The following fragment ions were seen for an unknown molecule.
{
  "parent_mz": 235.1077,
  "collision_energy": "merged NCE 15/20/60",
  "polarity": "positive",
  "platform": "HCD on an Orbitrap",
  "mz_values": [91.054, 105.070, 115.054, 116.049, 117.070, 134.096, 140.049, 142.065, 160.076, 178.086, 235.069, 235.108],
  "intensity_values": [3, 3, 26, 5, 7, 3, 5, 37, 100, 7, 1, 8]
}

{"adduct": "[M+H]+", "formula": "C12H14N2O3", "smiles": "O=C(NCC(=O)O)N1CCc2ccccc2C1"}
